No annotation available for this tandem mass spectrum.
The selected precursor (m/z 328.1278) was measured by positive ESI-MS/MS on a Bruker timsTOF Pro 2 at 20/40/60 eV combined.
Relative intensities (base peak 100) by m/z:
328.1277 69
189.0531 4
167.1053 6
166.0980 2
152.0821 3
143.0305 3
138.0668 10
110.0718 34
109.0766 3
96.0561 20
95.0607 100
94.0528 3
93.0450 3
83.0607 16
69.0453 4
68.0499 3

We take [M+H]+, so the intact neutral weighs 328.1278 - 1.0073 = 327.1205 Da.
Formula: C15H16F3N3O2, +3.2 ppm, RDBE 8 (one of 51 candidates at 10 ppm).
Main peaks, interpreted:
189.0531 C9H8F3O+, loss of C6H9N3O
110.0718 C5H8N3+, loss of C10H9F3O2
96.0561 C4H6N3+, loss of C11H11F3O2
95.0607 C5H7N2+, loss of C10H10F3NO2
94.0528 C5H6N2+, loss of C10H11F3NO2
83.0607 C4H7N2+, loss of C11H10F3NO2
69.0453 C3H5N2+, loss of C12H12F3NO2
We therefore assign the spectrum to CC(Oc1ccccc1C(F)(F)F)C(=O)NCc1cnn(C)c1, a compound of formula C15H16F3N3O2.
